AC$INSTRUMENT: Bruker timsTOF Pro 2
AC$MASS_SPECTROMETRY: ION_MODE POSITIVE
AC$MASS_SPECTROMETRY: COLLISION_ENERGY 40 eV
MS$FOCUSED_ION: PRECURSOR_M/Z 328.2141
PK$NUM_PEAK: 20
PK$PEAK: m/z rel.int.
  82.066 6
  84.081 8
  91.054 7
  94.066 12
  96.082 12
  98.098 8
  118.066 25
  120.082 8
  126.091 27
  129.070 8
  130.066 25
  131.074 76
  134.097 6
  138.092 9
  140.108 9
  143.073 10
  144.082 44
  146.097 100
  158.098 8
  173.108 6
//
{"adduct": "[M+H]+", "neutral_mass": "327.2059", "fragments": "140.108 C8H14NO+; 138.092 C8H12NO+; 126.091 C7H12NO+; 120.082 C8H10N+; 98.098 C6H12N+; 96.082 C6H10N+; 94.066 C6H8N+; 84.081 C5H10N+", "formula": "C18H25N5O", "groups": "secondary amine; tertiary amine; benzene ring; morpholine", "smiles": "C1CN(C2CC2)CC(CNCc2cn(-c3ccccc3C)nn2)O1"}
